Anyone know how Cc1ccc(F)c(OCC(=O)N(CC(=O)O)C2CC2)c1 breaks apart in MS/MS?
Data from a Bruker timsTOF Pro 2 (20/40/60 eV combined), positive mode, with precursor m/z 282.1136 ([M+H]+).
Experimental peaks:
++ (5-30%): m/z 83.0296, 91.0548, 95.0296, 100.0762, 111.0610, 116.0708, 208.1135, 236.1087, 254.1192
+++ (above 30% of base peak): m/z 109.0454, 128.0710, 139.0561
CCS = 162.6
